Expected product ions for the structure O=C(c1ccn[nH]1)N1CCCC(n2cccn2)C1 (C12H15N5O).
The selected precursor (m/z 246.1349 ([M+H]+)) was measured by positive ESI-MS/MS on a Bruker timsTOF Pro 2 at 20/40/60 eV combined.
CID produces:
{84.0816, 524};{95.0244, 999};{124.0512, 129};{178.0982, 835};{246.1357, 291}
